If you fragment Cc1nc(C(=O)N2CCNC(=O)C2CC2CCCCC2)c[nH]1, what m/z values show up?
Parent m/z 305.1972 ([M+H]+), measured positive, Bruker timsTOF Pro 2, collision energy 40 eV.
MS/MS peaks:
BEGIN PEAKS
81.045[48] "C4H5N2+"
108.056[277] "C5H6N3+"
109.040[930] "C5H5N2O+"
126.128[28] "C8H16N+"
151.098[28] "C7H11N4+"
152.082[999] "C7H10N3O+"
152.144[25] "C10H18N+"
169.170[72] "C10H21N2+"
259.192[25] "C15H23N4+"
END PEAKS
